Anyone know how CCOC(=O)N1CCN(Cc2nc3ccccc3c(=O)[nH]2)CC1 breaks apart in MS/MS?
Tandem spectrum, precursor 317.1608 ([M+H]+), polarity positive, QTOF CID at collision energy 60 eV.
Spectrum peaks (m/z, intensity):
- LARGE (>30%): 70.0651 [C4H8N+] 97.0762 [C5H9N2+] 99.0926 [C5H11N2+] 143.0813 [C6H11N2O2+]
- MEDIUM (5-30%): 83.0576 84.0682 [C4H8N2+] 98.0853 [C5H10N2+] 142.0744 [C6H10N2O2+] 142.0768 143.0747 143.0878 171.1123 [C8H15N2O2+]
